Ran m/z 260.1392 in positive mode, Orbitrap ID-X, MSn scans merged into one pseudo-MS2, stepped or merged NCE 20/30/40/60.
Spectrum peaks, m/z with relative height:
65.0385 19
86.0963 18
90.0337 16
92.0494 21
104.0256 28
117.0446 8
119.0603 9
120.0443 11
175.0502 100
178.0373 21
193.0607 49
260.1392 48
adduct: [M+H]+
candidate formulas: C14H17N3O2 (-0.6 ppm), C11H21ClF3N (+1.8 ppm), C9H18ClN7 (+2.7 ppm), C9H20F3N3S (-4.2 ppm); 7 CHNOPSFCl formulas within 5 ppm
formula: C14H17N3O2
fragments: 175.0502 C9H7N2O2+; 119.0603 C7H7N2+; 117.0446 C7H5N2+; 92.0494 C6H6N+; 86.0963 C5H12N+; 65.0385 C5H5+
smiles: COc1cccc2c(C(=O)N3CCCCC3)n[nH]c12
